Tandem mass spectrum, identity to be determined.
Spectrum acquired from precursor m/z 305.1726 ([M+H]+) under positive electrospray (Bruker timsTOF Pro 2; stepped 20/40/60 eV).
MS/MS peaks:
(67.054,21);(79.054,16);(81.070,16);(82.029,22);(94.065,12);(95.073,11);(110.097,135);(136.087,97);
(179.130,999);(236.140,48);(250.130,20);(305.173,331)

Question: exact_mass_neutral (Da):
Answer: 304.1648
Question: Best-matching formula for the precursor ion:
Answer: C14H21N6O2+
Question: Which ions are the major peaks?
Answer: 236.140 C12H18N3O2+, 179.130 C9H15N4+, 136.087 C7H10N3+, 110.097 C7H12N+
Question: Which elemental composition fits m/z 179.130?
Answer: C9H15N4+
Question: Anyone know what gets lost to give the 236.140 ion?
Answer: C2H3N3
Question: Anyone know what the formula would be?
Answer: C14H20N6O2
Question: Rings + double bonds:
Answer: 8
Question: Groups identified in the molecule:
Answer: amide, tertiary amine, piperidine
Question: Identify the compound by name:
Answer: N-(3-methyl-1,2-oxazol-5-yl)-2-{3-[(1H-1,2,4-triazol-1-yl)methyl]piperidin-1-yl}acetamide
Question: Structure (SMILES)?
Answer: Cc1cc(NC(=O)CN2CCCC(Cn3cncn3)C2)on1
